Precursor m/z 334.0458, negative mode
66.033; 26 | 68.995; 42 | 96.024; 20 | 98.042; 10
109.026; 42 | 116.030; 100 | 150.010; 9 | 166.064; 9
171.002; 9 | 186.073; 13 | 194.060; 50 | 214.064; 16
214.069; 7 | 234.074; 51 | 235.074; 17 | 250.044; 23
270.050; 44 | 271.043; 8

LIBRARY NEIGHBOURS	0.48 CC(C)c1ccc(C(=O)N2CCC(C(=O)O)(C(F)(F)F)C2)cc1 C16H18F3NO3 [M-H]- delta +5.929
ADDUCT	[M-H]-
FORMULA	C14H13ClF3NO3
PRECURSOR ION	C14H12ClF3NO3-
FRAGMENTS	270.050 C13H11ClF2NO-; 116.030 C5H4F2N-; 109.026 C4H4F3-
SMILES	Cc1ccc(C(=O)N2CCC(C(=O)O)(C(F)(F)F)C2)c(Cl)c1
INSTRUMENT	Bruker timsTOF Pro 2
COLLISION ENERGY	40 eV
CCS	247.0
